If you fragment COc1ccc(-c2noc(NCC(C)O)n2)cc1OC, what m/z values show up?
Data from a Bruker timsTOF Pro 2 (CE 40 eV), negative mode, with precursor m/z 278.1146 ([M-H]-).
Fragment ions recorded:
strong (>30%): 147.020 119.025 220.073
medium (5-30%): 190.025 133.017 205.048 204.041 148.041 105.022 161.034 134.024 102.036 162.032
weak (<5%): 202.060 248.065 162.043
